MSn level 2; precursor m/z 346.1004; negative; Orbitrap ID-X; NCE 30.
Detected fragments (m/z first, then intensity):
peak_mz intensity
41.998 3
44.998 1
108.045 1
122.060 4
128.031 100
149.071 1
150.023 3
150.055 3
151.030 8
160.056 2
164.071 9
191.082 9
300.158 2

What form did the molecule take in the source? [M-H]-. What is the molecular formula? C17H15F2N3O3. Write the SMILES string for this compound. Cc1noc(C)c1-c1ccc(CNC(=O)Nc2c(F)cccc2F)o1.
